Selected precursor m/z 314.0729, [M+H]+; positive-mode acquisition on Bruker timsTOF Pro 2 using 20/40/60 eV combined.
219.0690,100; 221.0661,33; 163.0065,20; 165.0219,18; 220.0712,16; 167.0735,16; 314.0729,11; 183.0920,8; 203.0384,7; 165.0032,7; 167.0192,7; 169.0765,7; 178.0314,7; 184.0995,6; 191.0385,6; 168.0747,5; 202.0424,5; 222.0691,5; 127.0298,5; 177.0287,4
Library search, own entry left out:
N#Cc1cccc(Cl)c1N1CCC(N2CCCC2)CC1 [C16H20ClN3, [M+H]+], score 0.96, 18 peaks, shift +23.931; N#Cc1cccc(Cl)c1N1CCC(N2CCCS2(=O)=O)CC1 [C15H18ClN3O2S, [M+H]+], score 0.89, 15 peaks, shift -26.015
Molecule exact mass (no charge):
313.0652
MolecularFormula:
C13H16ClN3O2S
Major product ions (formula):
219.0690 C12H12ClN2+; 165.0219 C8H6ClN2+; 163.0065 C8H4ClN2+
Neutral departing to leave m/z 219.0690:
CH5NO2S
Translate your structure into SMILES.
CS(=O)(=O)NC1CCCN(c2c(Cl)cccc2C#N)C1
What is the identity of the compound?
N-[1-(2-chloro-6-cyanophenyl)piperidin-3-yl]methanesulfonamide
